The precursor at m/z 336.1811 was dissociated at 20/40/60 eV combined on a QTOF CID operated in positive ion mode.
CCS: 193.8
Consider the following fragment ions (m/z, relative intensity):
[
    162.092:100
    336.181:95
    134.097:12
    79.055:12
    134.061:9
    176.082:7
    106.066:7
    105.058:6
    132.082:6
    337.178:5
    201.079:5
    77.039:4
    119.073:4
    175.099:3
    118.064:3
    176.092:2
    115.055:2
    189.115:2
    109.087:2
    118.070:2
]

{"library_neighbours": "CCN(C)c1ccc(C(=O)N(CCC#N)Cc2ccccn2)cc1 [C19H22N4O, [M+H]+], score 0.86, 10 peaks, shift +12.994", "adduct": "[M+H]+", "formula": "C19H21N5O", "fragments": "201.079 C10H9N4O+, 162.092 C10H12NO+, 134.097 C9H12N+, 134.061 C8H8NO+, 132.082 C9H10N+, 106.066 C7H8N+, 105.058 C7H7N+, 79.055 C6H7+", "diagnostic_ions": "77.039 = phenyl", "groups": "amide, aniline nitrogen, benzene ring", "smiles": "N(C(=O)c1ccc(N(C)CC)cc1)c1ccc(-c2nncn2C)cc1"}
